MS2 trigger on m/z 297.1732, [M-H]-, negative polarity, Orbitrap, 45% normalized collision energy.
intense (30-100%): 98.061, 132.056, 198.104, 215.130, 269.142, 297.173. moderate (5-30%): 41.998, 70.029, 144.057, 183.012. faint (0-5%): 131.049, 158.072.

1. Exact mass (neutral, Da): 298.1794
2. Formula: C17H22N4O
3. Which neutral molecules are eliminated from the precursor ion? C2H4 (ethylene) to 269.142
4. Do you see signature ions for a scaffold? 41.998 = cyanate
5. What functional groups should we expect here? amide; benzene ring; piperidine; imidazole
6. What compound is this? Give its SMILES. O=C(NC1CCN(c2nc3ccccc3[nH]2)CC1)C1CCC1
